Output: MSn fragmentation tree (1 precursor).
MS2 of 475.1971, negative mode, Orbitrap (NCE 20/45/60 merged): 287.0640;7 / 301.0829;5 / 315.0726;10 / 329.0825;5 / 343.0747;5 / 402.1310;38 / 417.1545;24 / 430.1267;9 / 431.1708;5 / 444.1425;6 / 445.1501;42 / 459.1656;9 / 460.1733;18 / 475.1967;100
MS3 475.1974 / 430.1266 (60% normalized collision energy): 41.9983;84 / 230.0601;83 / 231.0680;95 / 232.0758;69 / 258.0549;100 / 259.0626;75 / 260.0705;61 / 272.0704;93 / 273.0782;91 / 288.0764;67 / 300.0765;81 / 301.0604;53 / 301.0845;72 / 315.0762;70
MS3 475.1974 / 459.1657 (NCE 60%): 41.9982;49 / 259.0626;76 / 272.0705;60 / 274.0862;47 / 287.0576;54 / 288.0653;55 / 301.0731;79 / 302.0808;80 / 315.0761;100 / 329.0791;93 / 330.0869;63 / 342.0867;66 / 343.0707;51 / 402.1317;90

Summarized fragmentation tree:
C26H27N4O5-, minus C3H9 gives C23H18N4O5-
C26H27N4O5-, minus CH4 gives C25H23N4O5-
Question: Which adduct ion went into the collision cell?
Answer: [M-H]-
Question: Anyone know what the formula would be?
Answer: C26H28N4O5
Question: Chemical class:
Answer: Pyridines and derivatives / Phenylpyridines
Question: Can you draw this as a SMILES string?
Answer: COCCCNC(=O)c1cc(-c2ccc(OC)c(OC)c2)nc2n[nH]c(-c3ccc(OC)cc3)c12
